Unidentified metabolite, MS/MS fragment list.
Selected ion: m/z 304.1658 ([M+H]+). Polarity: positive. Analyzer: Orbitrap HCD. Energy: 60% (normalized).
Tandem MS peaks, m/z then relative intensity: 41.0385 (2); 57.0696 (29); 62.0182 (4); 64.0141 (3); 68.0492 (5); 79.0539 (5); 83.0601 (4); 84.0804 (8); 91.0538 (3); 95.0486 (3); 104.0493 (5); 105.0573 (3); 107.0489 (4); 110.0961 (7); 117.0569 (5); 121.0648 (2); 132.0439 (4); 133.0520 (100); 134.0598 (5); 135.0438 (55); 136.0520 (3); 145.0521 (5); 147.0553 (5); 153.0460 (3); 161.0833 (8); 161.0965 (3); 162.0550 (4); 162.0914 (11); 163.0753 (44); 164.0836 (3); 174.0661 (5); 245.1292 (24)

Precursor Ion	C16H22N3O3+
Fragments	174.0661 C9H8N3O+; 84.0804 C5H10N+; 57.0696 C4H9+
Diagnostic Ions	57.0696 = butyl cation
Formula	C16H21N3O3
Groups	amide, benzene ring
Smiles	CCCCC(=O)Nc1nonc1-c1ccc(OCC)c(C)c1
